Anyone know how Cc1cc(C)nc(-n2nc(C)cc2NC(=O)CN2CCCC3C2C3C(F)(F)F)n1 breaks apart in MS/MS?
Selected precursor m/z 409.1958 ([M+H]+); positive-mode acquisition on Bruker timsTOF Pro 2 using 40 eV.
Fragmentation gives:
strong (>30%): 178.085 [C8H11F3N+]
medium (5-30%): 206.080 [C9H11F3NO+] 204.126 230.105 [C11H12N5O+]
weak (<5%): 216.125
CCS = 191.8
